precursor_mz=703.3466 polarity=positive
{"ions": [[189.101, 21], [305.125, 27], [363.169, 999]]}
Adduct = [2M+Na]+
Formula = C20H24N2O3
Precursor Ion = C40H48N4NaO6+
Fragments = 363.169 C20H24N2NaO3+
Smiles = COCCN(Cc1ccccn1)C(=O)C1CC1c1ccc(OC)cc1
Name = N-(2-methoxyethyl)-2-(4-methoxyphenyl)-N-[(pyridin-2-yl)methyl]cyclopropane-1-carboxamide
Instrument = Bruker timsTOF Pro 2
Collision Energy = 60 eV
Ccs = 265.7
